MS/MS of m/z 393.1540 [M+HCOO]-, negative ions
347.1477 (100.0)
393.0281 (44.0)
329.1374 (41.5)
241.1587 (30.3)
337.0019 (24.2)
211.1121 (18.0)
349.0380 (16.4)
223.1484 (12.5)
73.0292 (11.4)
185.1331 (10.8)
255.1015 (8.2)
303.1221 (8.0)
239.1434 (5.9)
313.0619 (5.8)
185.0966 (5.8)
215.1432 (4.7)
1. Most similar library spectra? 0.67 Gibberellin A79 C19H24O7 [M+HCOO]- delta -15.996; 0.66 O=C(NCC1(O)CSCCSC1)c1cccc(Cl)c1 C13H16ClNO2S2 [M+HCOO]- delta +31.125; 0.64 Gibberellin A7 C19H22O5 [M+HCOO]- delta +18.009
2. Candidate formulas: C12H21FN6O5 (+0.1 ppm), C10H23F3N6O2S (+0.8 ppm), C19H24O6 (-4.3 ppm), C15H28N2O3S2 (+4.8 ppm); 30 CHNOPSFCl formulas within 5 ppm
3. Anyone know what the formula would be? C19H24O6
4. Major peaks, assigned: 347.1477 C19H23O6-, 329.1374 C19H21O5-, 241.1587 C17H21O-, 223.1484 C17H19-, 211.1121 C15H15O-
5. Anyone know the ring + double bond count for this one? 8
6. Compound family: Diterpenoids
7. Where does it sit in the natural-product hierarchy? Terpenoids > Diterpenoids > Gibberellins
8. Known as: Gibberellin A54
9. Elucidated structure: O=C(O)C1C2C3(C)C(=O)OC2(C(O)CC3O)C2CCC3CC12CC3=C
10. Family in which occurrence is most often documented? Nectriaceae
11. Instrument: Orbitrap ID-X
12. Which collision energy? merged NCE 20/30/60
